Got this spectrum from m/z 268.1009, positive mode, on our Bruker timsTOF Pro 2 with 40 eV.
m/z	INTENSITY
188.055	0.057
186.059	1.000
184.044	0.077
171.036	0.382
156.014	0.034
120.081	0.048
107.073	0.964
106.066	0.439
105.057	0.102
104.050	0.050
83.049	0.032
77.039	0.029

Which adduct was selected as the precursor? [M+H]+. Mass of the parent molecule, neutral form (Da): 267.0929. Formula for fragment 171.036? C7H9NO2S+. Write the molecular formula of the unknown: C13H17NO3S. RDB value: 6. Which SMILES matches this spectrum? C=CCCC(=O)N(C)c1ccccc1S(C)(=O)=O.
